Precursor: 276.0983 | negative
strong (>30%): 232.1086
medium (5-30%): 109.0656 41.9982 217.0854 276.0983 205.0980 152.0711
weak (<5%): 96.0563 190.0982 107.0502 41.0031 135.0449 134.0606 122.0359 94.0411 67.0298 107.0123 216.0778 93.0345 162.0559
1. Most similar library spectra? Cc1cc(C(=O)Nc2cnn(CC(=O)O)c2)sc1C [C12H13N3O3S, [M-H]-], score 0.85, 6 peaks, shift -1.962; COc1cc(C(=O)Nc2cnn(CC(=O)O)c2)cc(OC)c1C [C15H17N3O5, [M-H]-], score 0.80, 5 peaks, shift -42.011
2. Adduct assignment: [M-H]-
3. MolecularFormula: C13H15N3O4
4. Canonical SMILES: c1(C(=O)Nc2cnn(CC(=O)O)c2)c(C)oc(C)c1C
5. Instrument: Orbitrap ID-X, MSn scans merged into one pseudo-MS2
6. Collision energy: merged NCE 20/30/40/60
